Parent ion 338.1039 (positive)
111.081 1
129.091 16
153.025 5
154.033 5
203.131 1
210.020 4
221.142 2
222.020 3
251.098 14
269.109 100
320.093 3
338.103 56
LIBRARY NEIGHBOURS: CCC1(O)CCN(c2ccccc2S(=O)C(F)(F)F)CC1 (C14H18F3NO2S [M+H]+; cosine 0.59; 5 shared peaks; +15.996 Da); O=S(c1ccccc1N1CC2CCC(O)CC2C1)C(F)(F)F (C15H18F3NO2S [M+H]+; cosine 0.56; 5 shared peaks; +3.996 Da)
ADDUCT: [M+H]+
CANDIDATE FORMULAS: C14H18F3NO3S (+2.0 ppm), C12H21ClN3O4P (+2.4 ppm), C11H18Cl2FN7 (-5.5 ppm), C8H21ClFN5O4S (-6.1 ppm), C7H15F4N7O2S (+6.6 ppm); 78 CHNOPSFCl formulas within 10 ppm
FORMULA: C14H18F3NO3S
FRAGMENTS: 269.109 C13H19NO3S+; 251.098 C13H17NO2S+; 154.033 C7H8NOS+; 153.025 C7H7NOS+; 129.091 C7H13O2+
SMILES: O=S(c1ccccc1NCC1(CO)CCOCC1)C(F)(F)F
INSTRUMENT: Bruker timsTOF Pro 2
COLLISION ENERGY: 20 eV
CCS: 166.8
